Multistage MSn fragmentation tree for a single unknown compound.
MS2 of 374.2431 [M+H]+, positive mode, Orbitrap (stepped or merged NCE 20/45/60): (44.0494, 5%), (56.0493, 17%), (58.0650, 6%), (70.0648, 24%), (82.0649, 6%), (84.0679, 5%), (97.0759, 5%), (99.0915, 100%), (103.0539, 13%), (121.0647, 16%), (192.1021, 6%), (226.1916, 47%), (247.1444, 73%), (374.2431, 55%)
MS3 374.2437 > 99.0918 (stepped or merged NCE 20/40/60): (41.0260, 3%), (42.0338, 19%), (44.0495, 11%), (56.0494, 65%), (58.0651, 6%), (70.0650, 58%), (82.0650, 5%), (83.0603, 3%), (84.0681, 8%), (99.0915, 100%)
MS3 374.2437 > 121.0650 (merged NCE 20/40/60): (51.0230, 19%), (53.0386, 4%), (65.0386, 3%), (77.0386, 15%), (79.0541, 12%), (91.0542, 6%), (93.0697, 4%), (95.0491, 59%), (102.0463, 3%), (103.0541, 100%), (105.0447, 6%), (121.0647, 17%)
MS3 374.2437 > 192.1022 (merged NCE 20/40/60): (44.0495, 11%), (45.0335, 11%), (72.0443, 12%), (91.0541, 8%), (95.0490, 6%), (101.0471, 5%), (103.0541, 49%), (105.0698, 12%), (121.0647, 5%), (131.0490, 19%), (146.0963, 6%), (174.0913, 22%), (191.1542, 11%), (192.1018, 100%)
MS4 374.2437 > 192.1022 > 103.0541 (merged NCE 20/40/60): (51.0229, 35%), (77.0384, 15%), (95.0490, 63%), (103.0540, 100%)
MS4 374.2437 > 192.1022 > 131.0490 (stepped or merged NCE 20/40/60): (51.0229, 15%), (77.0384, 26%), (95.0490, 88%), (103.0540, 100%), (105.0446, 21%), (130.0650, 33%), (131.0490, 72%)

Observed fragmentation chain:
C21H32N3O3+ -(C16H21NO3)-> C5H11N2+
C21H32N3O3+ -(C13H23N3O2)-> C8H9O+
C21H32N3O3+ -(C10H18N2O)-> C11H14NO2+ -(C3H7NO2)-> C8H7+
C21H32N3O3+ -(C10H18N2O)-> C11H14NO2+ -(C2H7NO)-> C9H7O+
formula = C21H31N3O3
smiles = O=C(CN1CCN(C(=O)C(O)Cc2ccccc2)CC1)N1CCCCCC1
